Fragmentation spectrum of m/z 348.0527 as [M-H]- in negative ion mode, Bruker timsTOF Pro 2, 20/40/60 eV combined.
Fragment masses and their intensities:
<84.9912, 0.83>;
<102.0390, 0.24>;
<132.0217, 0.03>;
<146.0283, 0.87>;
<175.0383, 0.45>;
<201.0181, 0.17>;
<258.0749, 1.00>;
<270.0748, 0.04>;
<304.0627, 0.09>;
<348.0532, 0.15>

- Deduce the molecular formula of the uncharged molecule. C14H14F3NO4S
- Candidate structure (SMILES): O=C(Cc1ccc(OC(F)(F)F)cc1)NC1(C(=O)O)CCSC1
